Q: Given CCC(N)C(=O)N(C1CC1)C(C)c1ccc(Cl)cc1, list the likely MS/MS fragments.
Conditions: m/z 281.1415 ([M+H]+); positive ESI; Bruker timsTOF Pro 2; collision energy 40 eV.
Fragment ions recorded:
mz:144.123 ab:7
mz:139.031 ab:100 (C8H8Cl+)
mz:103.055 ab:75 (C8H7+)
mz:101.039 ab:13 (C8H5+)
mz:77.038 ab:6 (C6H5+)
Ion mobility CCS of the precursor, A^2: 235.9
